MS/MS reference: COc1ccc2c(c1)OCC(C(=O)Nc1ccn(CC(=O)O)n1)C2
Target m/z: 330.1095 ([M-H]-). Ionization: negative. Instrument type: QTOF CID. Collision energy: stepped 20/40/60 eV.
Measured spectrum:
High (30-100%): 206.082 [C11H12NO3-]; 163.076 [C10H11O2-]. Mid (5-30%): 133.030 [C8H5O2-]; 148.053 [C7H6N3O-]; 330.107 [C16H16N3O5-]; 176.071 [C10H10NO2-].
Collision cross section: 187.4
